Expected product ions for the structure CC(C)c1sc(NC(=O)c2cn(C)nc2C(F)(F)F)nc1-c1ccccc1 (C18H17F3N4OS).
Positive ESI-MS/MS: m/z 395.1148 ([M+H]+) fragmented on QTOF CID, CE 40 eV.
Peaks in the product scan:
Abundant, >30%: 177.028 [C6H4F3N2O+]. Less abundant, 5-30%: 355.103 [C18H16FN4OS+], 269.084. Low abundance, <5%: 377.105 [C18H16F3N4S+], 219.096 [C12H15N2S+], 175.058, 154.042 [C6H5FN3O+], 134.036, 128.063, 87.027.
